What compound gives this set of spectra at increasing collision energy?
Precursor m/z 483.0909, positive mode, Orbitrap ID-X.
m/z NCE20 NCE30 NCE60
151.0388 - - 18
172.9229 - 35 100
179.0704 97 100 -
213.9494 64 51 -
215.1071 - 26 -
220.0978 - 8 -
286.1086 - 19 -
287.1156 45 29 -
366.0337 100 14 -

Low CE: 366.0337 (C16H17BrNO4+) most intense. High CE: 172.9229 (C5H2BrO2+) most intense.
1. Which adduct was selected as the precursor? [M+H]+
2. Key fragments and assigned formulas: 366.0337 C16H17BrNO4+; 287.1156 C16H17NO4+; 286.1086 C16H16NO4+; 213.9494 C7H5BrNO2+; 172.9229 C5H2BrO2+
3. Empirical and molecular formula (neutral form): C24H23BrN2O4
4. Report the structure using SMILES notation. CCOc1ccc(C(CNC(=O)c2ccc(Br)o2)c2c[nH]c3ccccc23)cc1OC
